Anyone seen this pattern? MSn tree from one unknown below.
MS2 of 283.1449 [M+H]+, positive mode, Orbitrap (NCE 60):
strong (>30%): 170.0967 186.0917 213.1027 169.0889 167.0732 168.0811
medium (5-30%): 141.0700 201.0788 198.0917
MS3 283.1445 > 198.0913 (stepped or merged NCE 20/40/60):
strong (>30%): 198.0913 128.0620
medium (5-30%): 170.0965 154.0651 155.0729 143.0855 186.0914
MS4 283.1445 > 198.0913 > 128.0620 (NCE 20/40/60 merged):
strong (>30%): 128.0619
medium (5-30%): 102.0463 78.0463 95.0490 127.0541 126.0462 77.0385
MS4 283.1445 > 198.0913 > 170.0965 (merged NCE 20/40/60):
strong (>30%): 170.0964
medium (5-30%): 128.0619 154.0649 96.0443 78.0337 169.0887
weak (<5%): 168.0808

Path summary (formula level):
C17H19N2O2+ -(C4H7NO)-> C13H12NO+ -(CO)-> C12H12N+
Formula	C17H18N2O2
Smiles	Cc1cccc(-c2cncc(C(=O)NC3CCOC3)c2)c1
